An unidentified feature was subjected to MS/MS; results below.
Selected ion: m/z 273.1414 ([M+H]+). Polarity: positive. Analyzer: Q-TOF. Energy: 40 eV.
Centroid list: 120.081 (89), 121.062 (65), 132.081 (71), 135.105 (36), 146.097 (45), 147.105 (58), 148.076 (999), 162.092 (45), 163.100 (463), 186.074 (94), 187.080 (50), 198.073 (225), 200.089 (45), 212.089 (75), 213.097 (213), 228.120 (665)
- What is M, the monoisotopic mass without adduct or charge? 272.1336
- What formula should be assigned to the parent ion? C13H19F2N2O2+
- Top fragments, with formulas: 228.120 C12H16F2NO+; 213.097 C11H13F2NO+; 198.073 C10H10F2NO+; 163.100 C10H13NO+; 148.076 C9H10NO+
- Which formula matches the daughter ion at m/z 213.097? C11H13F2NO+
- What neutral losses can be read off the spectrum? CH3NO (formamide (or NH3 + CO)) to 228.120
- Best-fit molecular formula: C13H18F2N2O2
- Index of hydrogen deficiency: 5
- Which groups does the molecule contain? amide; aniline nitrogen; benzene ring
- Connectivity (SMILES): CCC(Nc1ccc(C)c(OCC(F)F)c1)C(N)=O
